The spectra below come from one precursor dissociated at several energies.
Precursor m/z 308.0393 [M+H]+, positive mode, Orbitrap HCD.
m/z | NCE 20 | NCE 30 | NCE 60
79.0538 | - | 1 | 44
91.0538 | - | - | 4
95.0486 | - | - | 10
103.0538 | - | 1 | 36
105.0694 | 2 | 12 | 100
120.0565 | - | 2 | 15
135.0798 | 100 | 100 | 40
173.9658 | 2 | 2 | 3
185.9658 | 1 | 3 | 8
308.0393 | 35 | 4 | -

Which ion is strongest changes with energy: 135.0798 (C9H11O+) at the low end, 105.0694 (C8H9+) at the high end.
Fragments: 135.0798 C9H11O+; 105.0694 C8H9+; 103.0538 C8H7+; 95.0486 C6H7O+; 79.0538 C6H7+
Formula: C13H14BrN3O
Smiles: COc1cccc(CCNc2ncc(Br)cn2)c1
